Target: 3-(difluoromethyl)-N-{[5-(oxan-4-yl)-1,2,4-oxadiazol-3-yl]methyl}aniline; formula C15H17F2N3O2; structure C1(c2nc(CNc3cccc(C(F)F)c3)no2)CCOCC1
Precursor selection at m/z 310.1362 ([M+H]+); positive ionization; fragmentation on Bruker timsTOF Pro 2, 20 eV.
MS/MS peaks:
85.066 (int. 0.058) "C5H9O+"
138.073 (int. 0.066)
156.063 (int. 0.679) "C8H8F2N+"
178.078 (int. 0.071)
198.085 (int. 0.497) "C9H10F2N3+"
259.132 (int. 0.894) "C14H17N3O2+"
290.131 (int. 1.000) "C15H17FN3O2+"
310.137 (int. 0.512) "C15H18F2N3O2+"
CCS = 175.0
